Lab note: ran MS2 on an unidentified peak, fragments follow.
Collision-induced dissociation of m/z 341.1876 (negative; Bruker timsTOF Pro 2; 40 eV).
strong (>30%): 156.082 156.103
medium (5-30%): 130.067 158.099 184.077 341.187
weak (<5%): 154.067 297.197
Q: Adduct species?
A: [M-H]-
Q: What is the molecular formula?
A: C20H26N2O3
Q: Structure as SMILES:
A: Cn1cc(CCC(=O)N2CCCC(CCC(=O)O)C2)c2ccccc21
